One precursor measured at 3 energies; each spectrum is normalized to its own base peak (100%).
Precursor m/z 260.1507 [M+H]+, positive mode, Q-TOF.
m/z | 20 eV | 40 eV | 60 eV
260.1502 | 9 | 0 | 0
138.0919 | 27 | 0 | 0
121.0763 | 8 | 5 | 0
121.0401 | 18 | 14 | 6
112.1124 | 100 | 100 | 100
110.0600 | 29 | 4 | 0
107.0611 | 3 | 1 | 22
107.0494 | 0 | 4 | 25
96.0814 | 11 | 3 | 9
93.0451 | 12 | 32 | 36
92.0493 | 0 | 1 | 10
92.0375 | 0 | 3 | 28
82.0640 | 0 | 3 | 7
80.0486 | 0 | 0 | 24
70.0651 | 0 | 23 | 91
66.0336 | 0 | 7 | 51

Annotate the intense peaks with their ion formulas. 138.0919 C8H12NO+; 112.1124 C7H14N+; 110.0600 C6H8NO+; 107.0494 C7H7O+; 96.0814 C6H10N+; 92.0493 C6H6N+; 80.0486 C5H6N+; 70.0651 C4H8N+
Elemental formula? C13H17N5O
2D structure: CC1CCN(C(=O)c2ccc3nnnn3c2)C(C)C1
